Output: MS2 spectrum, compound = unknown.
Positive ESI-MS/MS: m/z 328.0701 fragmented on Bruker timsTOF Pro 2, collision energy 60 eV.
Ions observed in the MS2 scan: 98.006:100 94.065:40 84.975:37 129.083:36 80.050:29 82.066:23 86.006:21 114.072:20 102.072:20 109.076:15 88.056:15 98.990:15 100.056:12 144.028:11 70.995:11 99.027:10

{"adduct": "[M+H]+", "neutral_mass": "327.0624", "fragments": "129.083 C6H10FN2+; 98.006 C4H4NS+; 94.065 C6H8N+; 82.066 C5H8N+; 80.050 C5H6N+", "formula": "C12H14FN5OS2", "rdbe": "8", "smiles": "O=C(NCC1CC(F)CN1Cc1nccs1)c1cnns1", "name": "N-{[(2S,4S)-4-fluoro-1-[(1,3-thiazol-2-yl)methyl]pyrrolidin-2-yl]methyl}-1,2,3-thiadiazole-5-carboxamide"}
